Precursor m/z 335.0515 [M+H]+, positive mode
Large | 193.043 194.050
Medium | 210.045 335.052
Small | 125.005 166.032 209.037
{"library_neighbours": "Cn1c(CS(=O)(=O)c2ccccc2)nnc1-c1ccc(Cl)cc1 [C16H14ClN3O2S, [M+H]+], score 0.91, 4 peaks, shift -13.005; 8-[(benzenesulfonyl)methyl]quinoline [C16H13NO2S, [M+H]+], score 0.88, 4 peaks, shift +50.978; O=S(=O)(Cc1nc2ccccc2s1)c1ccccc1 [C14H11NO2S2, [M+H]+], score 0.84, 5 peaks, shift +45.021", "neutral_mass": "334.0446", "formula": "C15H14N2O3S2", "fragments": "194.050 C9H10N2OS+; 193.043 C9H9N2OS+", "smiles": "Cc1sc2nc(CS(=O)(=O)c3ccccc3)[nH]c(=O)c2c1C", "instrument": "Orbitrap ID-X", "collision_energy": "30% (normalized)"}
